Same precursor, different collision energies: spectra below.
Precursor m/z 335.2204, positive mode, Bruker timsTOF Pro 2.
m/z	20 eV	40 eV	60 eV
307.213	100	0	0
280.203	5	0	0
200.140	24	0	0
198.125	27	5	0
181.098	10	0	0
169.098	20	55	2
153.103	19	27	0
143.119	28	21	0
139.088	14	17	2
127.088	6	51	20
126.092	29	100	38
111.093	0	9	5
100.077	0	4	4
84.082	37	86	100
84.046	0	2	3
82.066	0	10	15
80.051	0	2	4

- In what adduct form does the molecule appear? [M+H]+
- Top-ranked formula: C16H26N6O2
- Which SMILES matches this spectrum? CC(=O)NC1CCCN(C(=O)Cn2nnnc2C2CCCCC2)C1
